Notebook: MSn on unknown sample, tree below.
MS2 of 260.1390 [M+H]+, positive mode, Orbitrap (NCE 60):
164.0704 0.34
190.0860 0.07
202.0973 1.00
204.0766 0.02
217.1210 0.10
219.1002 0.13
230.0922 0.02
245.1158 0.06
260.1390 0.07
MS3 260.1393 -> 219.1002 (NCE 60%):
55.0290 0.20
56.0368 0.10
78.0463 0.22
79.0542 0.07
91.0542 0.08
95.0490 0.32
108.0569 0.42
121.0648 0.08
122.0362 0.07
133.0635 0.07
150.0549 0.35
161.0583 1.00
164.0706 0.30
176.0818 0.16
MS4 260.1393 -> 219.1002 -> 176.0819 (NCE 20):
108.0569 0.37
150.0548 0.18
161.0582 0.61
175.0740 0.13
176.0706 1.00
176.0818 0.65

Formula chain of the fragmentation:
C14H18N3O2+ -(C3H5)-> C11H13N3O2+ -(C2H3O)-> C9H10N3O+
Formula: C14H17N3O2
Smiles: COc1cc(OC)cc(-c2nnc3n2CCCC3)c1
